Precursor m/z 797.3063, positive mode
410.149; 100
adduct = [2M+Na]+
formula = C20H22FN3O4
fragments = 410.149 C20H22FN3NaO4+
instrument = Bruker timsTOF Pro 2
collision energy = 20/40/60 eV combined
ccs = 278.3
